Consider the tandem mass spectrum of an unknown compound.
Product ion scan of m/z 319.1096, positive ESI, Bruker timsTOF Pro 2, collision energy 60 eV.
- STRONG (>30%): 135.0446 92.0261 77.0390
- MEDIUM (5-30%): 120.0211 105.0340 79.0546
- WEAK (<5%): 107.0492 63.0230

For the [M+H]+ case the neutral comes to 319.1096 - 1.0073 = 318.1023 Da.
Of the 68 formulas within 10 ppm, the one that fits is C16H15FN2O4 (+2.3 ppm, RDBE 10).
Peak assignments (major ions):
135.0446 C8H7O2+, loss of C8H9FN2O2; methylenedioxybenzyl or methoxybenzoyl
120.0211 C7H4O2+, loss of C9H12FN2O2
105.0340 C7H5O+, loss of C9H11FN2O3; benzoyl
92.0261 C6H4O+, loss of C10H12FN2O3
79.0546 C6H7+, loss of C10H9FN2O4
77.0390 C6H5+, loss of C10H11FN2O4; phenyl
Parts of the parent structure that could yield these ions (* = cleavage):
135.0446 *C(=O)c1ccccc1OC
120.0211 *Oc1ccccc1C(*)=O
105.0340 *c1ccccc1OC
92.0261 *Oc1ccccc1*
The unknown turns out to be methyl N-[2-fluoro-5-(2-methoxybenzamido)phenyl]carbamate; its formula is C16H15FN2O4 and its SMILES is O=C(Nc1ccc(F)c(NC(=O)OC)c1)c1ccccc1OC.
